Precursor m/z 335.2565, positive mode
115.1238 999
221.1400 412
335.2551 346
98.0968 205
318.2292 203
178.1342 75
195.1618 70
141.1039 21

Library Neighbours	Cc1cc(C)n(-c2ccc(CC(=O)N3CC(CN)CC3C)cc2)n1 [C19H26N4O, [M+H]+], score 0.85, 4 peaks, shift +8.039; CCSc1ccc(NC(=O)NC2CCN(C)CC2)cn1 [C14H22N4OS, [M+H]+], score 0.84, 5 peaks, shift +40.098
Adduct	[M+H]+
Candidate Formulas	C15H35N4O2P (-1.6 ppm), C16H35ClN4O (-2.1 ppm), C17H30N6O (+3.3 ppm), C19H36F2S (-4.1 ppm); 13 CHNOPSFCl formulas within 10 ppm
Formula	C17H30N6O
Precursor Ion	C17H31N6O+
Fragments	221.1400 C11H17N4O+, 115.1238 C6H15N2+, 98.0968 C6H12N+
Smiles	Cc1cc(N2CCCC(NC(=O)N3CCCCC3CN)C2)n(C)n1
Instrument	Bruker timsTOF Pro 2
Collision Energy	20 eV
Ccs	177.7
